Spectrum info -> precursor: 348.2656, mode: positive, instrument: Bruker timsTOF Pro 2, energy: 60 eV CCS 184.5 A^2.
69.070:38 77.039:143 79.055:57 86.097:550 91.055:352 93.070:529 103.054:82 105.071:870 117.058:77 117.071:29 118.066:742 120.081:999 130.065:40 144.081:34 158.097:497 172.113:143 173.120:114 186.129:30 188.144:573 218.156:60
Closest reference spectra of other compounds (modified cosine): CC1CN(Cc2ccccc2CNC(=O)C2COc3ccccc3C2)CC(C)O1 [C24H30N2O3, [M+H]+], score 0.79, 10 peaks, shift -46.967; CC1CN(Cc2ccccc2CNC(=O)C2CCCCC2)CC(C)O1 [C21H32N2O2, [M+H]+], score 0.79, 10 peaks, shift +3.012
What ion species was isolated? [M+H]+
Give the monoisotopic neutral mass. 347.2573
Which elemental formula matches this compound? C20H33N3O2
Structure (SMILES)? CC1CN(Cc2ccccc2CNC(=O)C(N)C(C)(C)C)CC(C)O1
